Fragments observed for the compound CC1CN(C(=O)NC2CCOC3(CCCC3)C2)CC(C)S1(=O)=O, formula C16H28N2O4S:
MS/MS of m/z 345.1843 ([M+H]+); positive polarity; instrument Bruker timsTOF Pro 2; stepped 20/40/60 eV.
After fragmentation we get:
<ions>
  <peak mass="93.070" abundance="51"/>
  <peak mass="95.086" abundance="47"/>
  <peak mass="121.101" abundance="57"/>
  <peak mass="139.112" abundance="68"/>
  <peak mass="164.074" abundance="100"/>
  <peak mass="190.054" abundance="54"/>
  <peak mass="207.080" abundance="45"/>
  <peak mass="345.185" abundance="88"/>
</ions>
